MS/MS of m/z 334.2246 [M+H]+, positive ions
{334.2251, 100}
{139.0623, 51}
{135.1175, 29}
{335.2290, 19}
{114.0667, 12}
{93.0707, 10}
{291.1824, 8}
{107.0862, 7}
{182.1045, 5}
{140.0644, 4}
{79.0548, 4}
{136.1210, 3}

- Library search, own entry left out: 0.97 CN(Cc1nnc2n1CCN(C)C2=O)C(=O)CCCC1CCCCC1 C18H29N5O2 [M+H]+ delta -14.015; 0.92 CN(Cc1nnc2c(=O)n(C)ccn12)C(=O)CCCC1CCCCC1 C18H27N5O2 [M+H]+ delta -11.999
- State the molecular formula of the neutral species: C17H27N5O2
- Fragment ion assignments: 139.0623 C5H7N4O+; 135.1175 C10H15+; 93.0707 C7H9+
- SMILES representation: CN(Cc1nnc2n1CCNC2=O)C(=O)CCCC1CCCCC1
- Putative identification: 4-cyclohexyl-N-methyl-N-({8-oxo-5H,6H,7H,8H-[1,2,4]triazolo[4,3-a]pyrazin-3-yl}methyl)butanamide
- Which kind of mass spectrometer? Bruker timsTOF Pro 2
- Which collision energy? 40 eV
- Collision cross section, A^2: 183.8
